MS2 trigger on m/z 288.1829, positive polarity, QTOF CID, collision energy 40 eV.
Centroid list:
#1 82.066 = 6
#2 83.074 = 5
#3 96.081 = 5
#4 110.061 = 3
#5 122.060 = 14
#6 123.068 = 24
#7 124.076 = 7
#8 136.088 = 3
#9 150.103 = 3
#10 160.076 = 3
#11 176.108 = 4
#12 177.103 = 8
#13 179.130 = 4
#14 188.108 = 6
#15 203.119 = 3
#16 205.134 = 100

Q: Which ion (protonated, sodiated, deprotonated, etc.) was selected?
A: [M+H]+
Q: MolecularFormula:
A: C15H21N5O
Q: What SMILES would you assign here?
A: COc1ccnc(CN2CCCCC2c2n[nH]c(C)n2)c1
